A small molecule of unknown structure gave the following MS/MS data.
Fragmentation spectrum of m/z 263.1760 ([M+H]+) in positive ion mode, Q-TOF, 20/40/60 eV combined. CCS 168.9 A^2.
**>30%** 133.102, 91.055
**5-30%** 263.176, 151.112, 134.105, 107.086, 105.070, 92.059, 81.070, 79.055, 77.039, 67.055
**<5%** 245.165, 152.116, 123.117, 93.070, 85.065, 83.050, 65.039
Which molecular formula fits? C15H22N2O2
SMILES: Cc1conc1CNC(=O)C1CC1C1CCCCC1
